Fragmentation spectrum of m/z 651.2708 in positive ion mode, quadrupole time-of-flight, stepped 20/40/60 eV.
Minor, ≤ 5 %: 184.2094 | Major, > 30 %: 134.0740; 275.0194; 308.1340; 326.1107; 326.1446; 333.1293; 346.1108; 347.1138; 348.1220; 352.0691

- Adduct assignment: [2M+H]+
- Which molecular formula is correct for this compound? C19H19NO4
- Main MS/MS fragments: 134.0740 C9H10O+
- Elucidated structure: C1Oc2ccccc2C1C(C)NC(=O)Cc1cccc(C(=O)O)c1
- Library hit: 3-({[1-(2,3-dihydro-1-benzofuran-3-yl)ethyl]carbamoyl}methyl)benzoic acid
